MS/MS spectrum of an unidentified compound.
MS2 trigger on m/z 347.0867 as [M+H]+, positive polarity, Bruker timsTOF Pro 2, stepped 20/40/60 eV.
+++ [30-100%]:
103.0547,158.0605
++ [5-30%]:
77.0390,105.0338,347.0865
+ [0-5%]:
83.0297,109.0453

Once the [M+H]+ adduct is accounted for, M = 347.0867 - 1.0073 = 346.0794 Da.
Taking C17H15FN2O3S from the 112 candidates at 10 ppm (+2.0 ppm error, RDBE 11).
Main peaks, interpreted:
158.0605 C10H8NO+, loss of C7H8FNO2S
109.0453 C7H6F+, loss of C10H10N2O3S; fluorobenzyl
77.0390 C6H5+, loss of C11H11FN2O3S; phenyl
Candidate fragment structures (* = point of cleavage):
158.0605 *Cc1ncc(-c2ccccc2)o1
109.0453 *c1cc(F)ccc1C
77.0390 *c1ccccc1
This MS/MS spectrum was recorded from Cc1ccc(F)cc1S(=O)(=O)NCc1ncc(-c2ccccc2)o1, which has the formula C17H15FN2O3S.
